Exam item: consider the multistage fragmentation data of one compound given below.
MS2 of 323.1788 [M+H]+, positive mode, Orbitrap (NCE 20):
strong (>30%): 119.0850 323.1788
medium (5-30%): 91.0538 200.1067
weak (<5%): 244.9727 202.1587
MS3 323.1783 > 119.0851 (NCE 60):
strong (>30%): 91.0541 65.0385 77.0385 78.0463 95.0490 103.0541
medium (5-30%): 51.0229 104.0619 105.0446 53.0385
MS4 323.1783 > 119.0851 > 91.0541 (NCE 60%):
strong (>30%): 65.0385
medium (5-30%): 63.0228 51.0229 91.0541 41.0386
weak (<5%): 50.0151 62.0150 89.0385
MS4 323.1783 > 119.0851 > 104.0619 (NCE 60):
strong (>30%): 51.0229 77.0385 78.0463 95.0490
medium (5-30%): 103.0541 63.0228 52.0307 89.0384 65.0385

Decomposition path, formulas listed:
C17H27N2O2S+ -(C8H16N2O2S)-> C9H11+ -(C2H4)-> C7H7+
C17H27N2O2S+ -(C8H16N2O2S)-> C9H11+ -(CH3)-> C8H8+
FORMULA	C17H26N2O2S
SMILES	Cc1ccc(C)c(CN2CCCC(NS(=O)(=O)C3CC3)C2)c1
